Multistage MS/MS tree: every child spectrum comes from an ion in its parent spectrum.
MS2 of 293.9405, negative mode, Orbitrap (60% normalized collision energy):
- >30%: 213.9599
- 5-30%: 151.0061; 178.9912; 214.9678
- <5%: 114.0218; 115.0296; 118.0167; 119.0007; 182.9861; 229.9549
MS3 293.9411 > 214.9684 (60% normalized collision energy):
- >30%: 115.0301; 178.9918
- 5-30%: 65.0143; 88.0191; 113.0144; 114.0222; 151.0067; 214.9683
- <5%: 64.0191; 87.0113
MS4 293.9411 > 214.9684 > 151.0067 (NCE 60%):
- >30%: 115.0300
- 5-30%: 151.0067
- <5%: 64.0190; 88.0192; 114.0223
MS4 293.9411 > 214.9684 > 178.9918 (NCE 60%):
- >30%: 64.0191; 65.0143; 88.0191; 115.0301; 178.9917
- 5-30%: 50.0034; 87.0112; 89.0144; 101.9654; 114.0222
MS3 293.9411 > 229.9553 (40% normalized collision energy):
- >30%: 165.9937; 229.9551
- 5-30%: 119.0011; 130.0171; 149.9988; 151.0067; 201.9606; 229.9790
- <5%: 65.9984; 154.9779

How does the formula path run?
C7H5ClN3O4S2- -(HNO2S)-> C7H4ClN2O2S- -(O2S)-> C7H4ClN2-
C7H5ClN3O4S2- -(HNO2S)-> C7H4ClN2O2S- -(ClH)-> C7H3N2O2S-
1. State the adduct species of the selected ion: [M-H]-
2. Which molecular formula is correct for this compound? C7H6ClN3O4S2
3. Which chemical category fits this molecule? Organoheterocyclic compounds > Thiadiazines > Benzothiadiazines
4. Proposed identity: chlorothiazide
5. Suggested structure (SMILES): NS(=O)(=O)c1cc2c(cc1Cl)NC=NS2(=O)=O
